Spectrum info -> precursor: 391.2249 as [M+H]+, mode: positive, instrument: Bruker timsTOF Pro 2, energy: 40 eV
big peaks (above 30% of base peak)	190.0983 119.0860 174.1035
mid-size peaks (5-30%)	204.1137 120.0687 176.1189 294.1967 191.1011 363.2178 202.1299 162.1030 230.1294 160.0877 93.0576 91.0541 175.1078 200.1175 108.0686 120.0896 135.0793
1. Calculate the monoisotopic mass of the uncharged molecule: 390.2168
2. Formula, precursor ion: C22H27N6O+
3. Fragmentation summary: 190.0983 C10H12N3O+; 174.1035 C10H12N3+; 162.1030 C9H12N3+; 120.0687 C7H8N2+; 119.0860 C9H11+
4. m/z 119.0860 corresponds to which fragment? C9H11+
5. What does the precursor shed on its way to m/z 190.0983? C12H15N3
6. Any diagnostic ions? 91.0541 = benzyl/tropylium
7. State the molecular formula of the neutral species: C22H26N6O
8. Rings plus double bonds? 13
9. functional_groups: amide, aniline nitrogen, benzene ring, pyridine, pyrrolidine
10. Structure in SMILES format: CCc1ccc(Cn2nnc(C(=O)Nc3cnccc3N3CCCC3)c2C)cc1
